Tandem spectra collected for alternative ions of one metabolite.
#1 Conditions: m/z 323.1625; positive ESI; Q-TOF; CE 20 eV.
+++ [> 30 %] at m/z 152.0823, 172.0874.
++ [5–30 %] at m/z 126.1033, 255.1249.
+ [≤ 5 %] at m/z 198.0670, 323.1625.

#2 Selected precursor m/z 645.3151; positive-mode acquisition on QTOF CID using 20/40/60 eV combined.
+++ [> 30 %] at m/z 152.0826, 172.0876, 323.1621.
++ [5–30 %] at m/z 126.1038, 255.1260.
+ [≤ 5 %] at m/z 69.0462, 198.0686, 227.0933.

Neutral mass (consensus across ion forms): 322.1552 from 323.1625 as [M+H]+; 322.1539 from 645.3151 as [2M+H]+
Give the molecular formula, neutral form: C17H18N6O. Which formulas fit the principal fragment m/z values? from the [M+H]+ precursor, 255.1249 C14H15N4O+; 172.0874 C10H10N3+; 152.0823 C7H10N3O+; 126.1033 C6H12N3+. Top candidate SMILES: O=C(NCCCn1ccnc1)Nc1ccc(-c2ccccc2)nn1.
